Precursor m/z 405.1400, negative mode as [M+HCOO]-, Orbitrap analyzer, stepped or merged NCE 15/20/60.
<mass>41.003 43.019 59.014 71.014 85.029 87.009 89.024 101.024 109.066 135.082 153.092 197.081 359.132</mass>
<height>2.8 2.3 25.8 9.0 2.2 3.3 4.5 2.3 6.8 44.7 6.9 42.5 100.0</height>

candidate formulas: C11H29N4O3PS2 (-0.2 ppm), C16H24O9 (-0.7 ppm), C12H29ClN4O2S2 (-0.7 ppm), C16H23F2N2O3P (+1.0 ppm), C11H18F2N10S (+3.7 ppm); 42 CHNOPSFCl formulas within 5 ppm
formula: C16H24O9
np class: Terpenoids / Monoterpenoids
smiles: CC1CCC2C(C(=O)O)=COC(OC3OC(CO)C(O)C(O)C3O)C12
reported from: Argylia radiata, Nepeta cataria, Pedicularis verticillata, Pedicularis kansuensis, among others
